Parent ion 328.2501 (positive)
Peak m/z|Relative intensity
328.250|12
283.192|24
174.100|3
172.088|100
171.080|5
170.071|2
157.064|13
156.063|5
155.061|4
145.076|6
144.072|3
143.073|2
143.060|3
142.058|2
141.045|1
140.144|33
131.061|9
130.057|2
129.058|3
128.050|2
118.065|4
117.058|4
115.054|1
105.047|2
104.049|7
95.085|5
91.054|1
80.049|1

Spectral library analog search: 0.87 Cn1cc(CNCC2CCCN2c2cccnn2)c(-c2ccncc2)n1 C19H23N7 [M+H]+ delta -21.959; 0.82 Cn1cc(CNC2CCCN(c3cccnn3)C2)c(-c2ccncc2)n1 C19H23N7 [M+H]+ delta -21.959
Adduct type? [M+H]+
Which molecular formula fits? C19H29N5
Assign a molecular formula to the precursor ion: C19H30N5+
Structure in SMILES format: CN(C)C1(CNCc2cn(C)nc2-c2ccncc2)CCCCC1
MS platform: Bruker timsTOF Pro 2
Energy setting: 20/40/60 eV combined
Collision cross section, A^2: 177.3
